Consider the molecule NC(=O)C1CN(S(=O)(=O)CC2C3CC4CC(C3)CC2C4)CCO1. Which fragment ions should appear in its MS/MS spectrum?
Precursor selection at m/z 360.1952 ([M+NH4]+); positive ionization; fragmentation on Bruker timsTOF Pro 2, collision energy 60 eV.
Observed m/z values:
Intense: 149.133 [C11H17+]; 107.086 [C8H11+]; 93.071 [C7H9+]; 91.056; 86.060 [C4H8NO+]; 81.070 [C6H9+]; 79.056 [C6H7+]. Moderate: 121.102 [C9H13+].
